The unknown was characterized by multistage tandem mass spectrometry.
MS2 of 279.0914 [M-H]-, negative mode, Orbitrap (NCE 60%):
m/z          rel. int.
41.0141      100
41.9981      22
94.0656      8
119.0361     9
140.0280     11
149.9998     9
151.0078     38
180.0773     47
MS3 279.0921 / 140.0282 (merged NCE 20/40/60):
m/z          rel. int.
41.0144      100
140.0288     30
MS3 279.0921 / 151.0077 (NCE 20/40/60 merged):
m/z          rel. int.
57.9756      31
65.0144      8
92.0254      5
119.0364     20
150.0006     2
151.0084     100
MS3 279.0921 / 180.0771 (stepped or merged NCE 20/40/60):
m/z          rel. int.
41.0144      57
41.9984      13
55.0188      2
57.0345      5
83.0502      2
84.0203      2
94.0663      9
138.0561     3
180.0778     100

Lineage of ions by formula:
C12H15N4O2S-, minus C7H9NO2 gives C5H6N3S-
C12H15N4O2S-, minus C7H12O2 gives C5H3N4S-
1. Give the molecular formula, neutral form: C12H16N4O2S
2. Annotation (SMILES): O=C(Nc1nc(C2CC2)ns1)N1CCC2(O)CC2C1
